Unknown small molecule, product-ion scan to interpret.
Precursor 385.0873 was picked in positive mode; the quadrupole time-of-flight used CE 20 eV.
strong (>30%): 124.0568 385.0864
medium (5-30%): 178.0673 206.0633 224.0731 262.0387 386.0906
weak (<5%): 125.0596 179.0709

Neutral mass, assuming [M+H]+: 385.0873 - 1.0073 = 384.0800 Da.
The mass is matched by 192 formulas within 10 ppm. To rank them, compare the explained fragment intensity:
C16H15ClF2N4O3 -0.1 ppm, 90%
C15H15F2N4O4P +0.3 ppm, 90%
C11H12F4N6O5 -1.3 ppm, 90%
C14H11F3N6O4 +1.7 ppm, 90%
C16H17FN2O6S +2.3 ppm, 90%
The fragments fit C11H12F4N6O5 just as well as C16H17FN2O6S, but the true formula is C16H17FN2O6S (+2.3 ppm, RDBE 9).
Peak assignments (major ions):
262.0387 C9H12NO6S+, loss of C7H6FN
178.0673 C10H9FNO+, loss of C6H9NO5S
124.0568 C7H7FN+, loss of C9H11NO6S
Observed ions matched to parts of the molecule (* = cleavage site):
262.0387 *C(=O)CC(*)C(=O)N1CCS(=O)(=O)CC1C(=O)O
178.0673 *C1CC(=O)N(c2ccccc2F)C1
124.0568 *CN(*)c1ccccc1F
Solution: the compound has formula C16H17FN2O6S and SMILES O=C(O)C1CS(=O)(=O)CCN1C(=O)C1CC(=O)N(c2ccccc2F)C1.
